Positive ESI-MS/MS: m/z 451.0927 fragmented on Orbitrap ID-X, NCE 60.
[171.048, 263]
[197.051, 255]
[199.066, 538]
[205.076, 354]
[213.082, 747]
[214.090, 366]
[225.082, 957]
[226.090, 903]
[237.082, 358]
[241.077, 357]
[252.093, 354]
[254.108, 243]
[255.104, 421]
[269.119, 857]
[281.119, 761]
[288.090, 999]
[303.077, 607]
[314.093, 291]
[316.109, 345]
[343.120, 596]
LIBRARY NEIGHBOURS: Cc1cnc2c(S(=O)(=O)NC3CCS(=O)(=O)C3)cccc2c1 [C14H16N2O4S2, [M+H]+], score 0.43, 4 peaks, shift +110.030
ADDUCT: [M+H]+
FORMULA: C17H16FN6O6P
CLASS: Phenylpyridines
GROUPS: phosphate, carbamate, benzene ring, pyridine, aryl fluoride
SMILES: Cn1nnc(-c2ccc(-c3ccc(N4CC(COP(=O)(O)O)OC4=O)cc3F)cn2)n1
NAME: Tedizolid phosphate
